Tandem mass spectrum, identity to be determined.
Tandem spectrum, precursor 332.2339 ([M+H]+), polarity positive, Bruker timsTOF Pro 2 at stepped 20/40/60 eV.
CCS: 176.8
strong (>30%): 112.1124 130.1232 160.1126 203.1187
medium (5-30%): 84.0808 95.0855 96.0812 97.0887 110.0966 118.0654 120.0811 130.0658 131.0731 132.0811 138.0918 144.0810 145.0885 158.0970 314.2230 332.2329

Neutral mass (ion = [M+H]+): 332.2339 - 1.0073 = 331.2266 Da.
The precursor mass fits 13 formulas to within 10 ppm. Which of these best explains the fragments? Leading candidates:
C16H30FN3O3 -1.5 ppm, 46%
C19H29N3O2 +2.0 ppm, 100%
C9H27F2N9O2 +3.2 ppm, 46%
C14H30ClN7 +4.5 ppm, 44%
C12H26FN9O +6.6 ppm, 53%
Formula C19H29N3O2 matches the most product ion signal (+2.0 ppm, 7 rings plus double bonds).
Assigned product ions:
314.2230 C19H28N3O+, loss of water (H2O)
203.1187 C12H15N2O+, loss of C7H15NO
160.1126 C11H14N+, loss of C8H16N2O2
138.0918 C8H12NO+, loss of C11H18N2O
132.0811 C9H10N+, loss of C10H20N2O2
130.1232 C7H16NO+, loss of C12H14N2O
112.1124 C7H14N+, loss of C12H16N2O2
Fragment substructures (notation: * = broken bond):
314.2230 *C(C)(C)C1CCCN1C(=O)NCC1CCN(C)c2ccccc21
203.1187 *C(=O)NCC1CCN(C)c2ccccc21
160.1126 *CC1CCN(C)c2ccccc21
138.0918 *C(=O)N1CCCC1C(*)(C)C
The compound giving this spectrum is 2-(2-hydroxypropan-2-yl)-N-[(1-methyl-1,2,3,4-tetrahydroquinolin-4-yl)methyl]pyrrolidine-1-carboxamide, C19H29N3O2, SMILES CN1CCC(CNC(=O)N2CCCC2C(C)(C)O)c2ccccc21.
